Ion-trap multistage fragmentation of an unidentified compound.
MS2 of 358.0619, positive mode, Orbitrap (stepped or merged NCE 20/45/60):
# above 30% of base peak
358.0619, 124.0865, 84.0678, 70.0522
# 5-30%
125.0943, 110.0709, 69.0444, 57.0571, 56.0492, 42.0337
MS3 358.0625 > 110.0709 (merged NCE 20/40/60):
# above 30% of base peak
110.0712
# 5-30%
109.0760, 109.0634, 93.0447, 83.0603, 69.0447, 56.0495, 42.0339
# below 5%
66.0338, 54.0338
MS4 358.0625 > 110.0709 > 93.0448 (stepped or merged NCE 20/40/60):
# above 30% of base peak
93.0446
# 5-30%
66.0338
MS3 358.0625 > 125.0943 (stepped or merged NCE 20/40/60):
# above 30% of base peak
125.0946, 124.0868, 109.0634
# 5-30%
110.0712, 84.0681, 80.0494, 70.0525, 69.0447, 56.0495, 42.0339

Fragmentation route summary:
C14H17ClN3O4S+ -(C9H9ClO4S)-> C5H8N3+ -(H3N)-> C5H5N2+
C14H17ClN3O4S+ -(C8H6ClO4S)-> C6H11N3+
adduct: [M+H]+
formula: C14H16ClN3O4S
smiles: CCc1nn(C)cc1NS(=O)(=O)c1cc2c(cc1Cl)OCCO2
name: 7-chloro-N-(3-ethyl-1-methyl-1H-pyrazol-4-yl)-2,3-dihydro-1,4-benzodioxine-6-sulfonamide
